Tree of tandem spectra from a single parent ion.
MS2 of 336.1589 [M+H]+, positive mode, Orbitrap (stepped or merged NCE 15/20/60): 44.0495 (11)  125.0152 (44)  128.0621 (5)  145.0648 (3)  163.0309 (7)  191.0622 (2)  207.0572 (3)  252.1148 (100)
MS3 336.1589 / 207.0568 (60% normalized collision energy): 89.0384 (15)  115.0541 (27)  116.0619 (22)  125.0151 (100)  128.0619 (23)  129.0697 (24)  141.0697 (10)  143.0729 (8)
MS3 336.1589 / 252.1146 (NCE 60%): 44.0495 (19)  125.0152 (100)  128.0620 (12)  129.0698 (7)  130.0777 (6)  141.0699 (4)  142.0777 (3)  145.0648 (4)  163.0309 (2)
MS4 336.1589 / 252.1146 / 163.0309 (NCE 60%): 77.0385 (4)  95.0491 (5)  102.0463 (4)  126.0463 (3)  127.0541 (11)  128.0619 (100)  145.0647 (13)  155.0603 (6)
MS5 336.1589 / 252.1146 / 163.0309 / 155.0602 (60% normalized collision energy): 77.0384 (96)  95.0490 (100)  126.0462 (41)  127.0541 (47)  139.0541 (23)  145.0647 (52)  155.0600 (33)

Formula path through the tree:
C16H23ClN5O+, minus C4H11N5 gives C12H12ClO+
C16H23ClN5O+, minus C2H4N4 gives C14H19ClNO+, minus C4H11NO gives C10H8Cl+
{"formula": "C16H22ClN5O", "smiles": "c1cc(Cl)ccc1C1(CNC(C)c2nnnn2C)CCOCC1"}
